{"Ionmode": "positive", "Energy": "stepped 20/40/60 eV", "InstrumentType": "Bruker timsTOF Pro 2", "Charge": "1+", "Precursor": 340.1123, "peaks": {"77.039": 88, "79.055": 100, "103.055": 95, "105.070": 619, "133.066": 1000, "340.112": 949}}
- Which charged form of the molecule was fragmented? [M+H]+
- Elemental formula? C18H17N3O2S
- Are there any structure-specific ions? 77.039 = phenyl
- Give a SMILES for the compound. COc1ccc(-c2nsc(NC(=O)c3cc(C)ccc3C)n2)cc1
